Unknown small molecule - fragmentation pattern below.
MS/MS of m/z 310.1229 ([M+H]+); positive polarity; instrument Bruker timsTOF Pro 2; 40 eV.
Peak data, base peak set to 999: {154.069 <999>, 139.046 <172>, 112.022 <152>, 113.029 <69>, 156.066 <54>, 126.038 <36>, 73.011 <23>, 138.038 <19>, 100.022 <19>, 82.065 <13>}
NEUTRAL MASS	309.1147
PRECURSOR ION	C14H20N3O3S+
FRAGMENTS	154.069 C8H12NS+, 139.046 C7H9NS+, 126.038 C6H8NS+
FORMULA	C14H19N3O3S
RDBE	7
GROUPS	amide; thiazole
SMILES	CCOc1cc(C(=O)NC(C)(CC)c2nc(C)cs2)on1
